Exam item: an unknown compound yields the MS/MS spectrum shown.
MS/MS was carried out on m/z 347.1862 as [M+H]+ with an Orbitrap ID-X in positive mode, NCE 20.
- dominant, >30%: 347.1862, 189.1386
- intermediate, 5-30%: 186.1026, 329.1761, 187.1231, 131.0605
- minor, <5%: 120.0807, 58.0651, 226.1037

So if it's [M+H]+, the molecule itself is 347.1862 - 1.0073 = 346.1789 Da.
My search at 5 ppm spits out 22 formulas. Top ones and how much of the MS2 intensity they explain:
C11H20F2N10O -0.1 ppm, 83%
C21H22N4O -1.3 ppm, 97%
C14H19FN10 +3.2 ppm, 87%
C18H23FN4O2 -4.6 ppm, 97%
C9H25F2N8O2P -4.9 ppm, 92%
Rather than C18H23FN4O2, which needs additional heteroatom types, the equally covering C21H22N4O is selected (-1.3 ppm, RDBE 13).
My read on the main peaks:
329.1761 C21H21N4+, loss of water (H2O)
189.1386 C12H17N2+, loss of C9H6N2O
187.1231 C12H15N2+, loss of C9H8N2O
186.1026 C11H12N3+, loss of C10H11NO
131.0605 C8H7N2+, loss of C13H16N2O
120.0807 C8H10N+, loss of C13H13N3O
58.0651 C3H8N+, loss of C18H15N3O
Candidate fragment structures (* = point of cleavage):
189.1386 *N1CC2CN(c3ccccc3)CC2C1
187.1231 *N1CC2CN(c3ccccc3)CC2C1
131.0605 *Cc1ccc2[nH]ncc2c1
120.0807 *CN(C*)c1ccccc1
So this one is 2-(1H-indazol-5-yl)-1-{5-phenyl-octahydropyrrolo[3,4-c]pyrrol-2-yl}ethan-1-one, C21H22N4O, with SMILES O=C(Cc1ccc2[nH]ncc2c1)N1CC2CN(c3ccccc3)CC2C1.
